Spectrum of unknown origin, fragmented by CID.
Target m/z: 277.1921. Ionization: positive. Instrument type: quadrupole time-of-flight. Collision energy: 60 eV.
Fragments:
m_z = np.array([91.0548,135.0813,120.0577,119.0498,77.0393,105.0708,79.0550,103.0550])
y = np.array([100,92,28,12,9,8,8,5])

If [M+H]+ is correct, the neutral compound is 277.1921 - 1.0073 = 276.1848 Da.
10 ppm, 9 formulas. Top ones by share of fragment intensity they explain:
C9H24N8S +1.3 ppm, 3%
C14H29O3P -2.2 ppm, 0%
C16H24N2O2 +3.8 ppm, 100%
C11H22F2N6 -9.3 ppm, 3%
C9H21FN8O +9.4 ppm, 14%
Fragment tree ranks C16H24N2O2 first (+3.8 ppm, RDBE 6).
Consistent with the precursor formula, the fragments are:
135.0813 C9H11O+, loss of C7H14N2O
120.0577 C8H8O+, loss of C8H17N2O
119.0498 C8H7O+, loss of C8H18N2O
91.0548 C7H7+, loss of C9H18N2O2; benzyl/tropylium
77.0393 C6H5+, loss of C10H20N2O2; phenyl
The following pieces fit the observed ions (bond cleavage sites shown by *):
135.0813 *Cc1ccc(OC)c(C)c1
120.0577 *c1ccc(OC)c(C)c1
119.0498 *c1ccc(OC)c(C)c1
91.0548 *c1ccc(*)c(C)c1
Note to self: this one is COc1ccc(CN(C)C(=O)C2CCCC2N)cc1C, C16H24N2O2.
